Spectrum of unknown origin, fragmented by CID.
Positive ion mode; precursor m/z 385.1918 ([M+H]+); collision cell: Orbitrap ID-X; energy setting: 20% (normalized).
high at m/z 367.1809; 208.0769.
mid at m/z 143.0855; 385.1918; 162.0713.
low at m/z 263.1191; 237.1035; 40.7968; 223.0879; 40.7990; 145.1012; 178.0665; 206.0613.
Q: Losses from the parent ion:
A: H2O (water) to 367.1809
Q: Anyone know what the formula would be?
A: C22H25FN2O3
Q: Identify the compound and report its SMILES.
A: O=C(NCC1(C(O)c2ccccc2)CC1)c1cc(F)ccc1N1CCOCC1
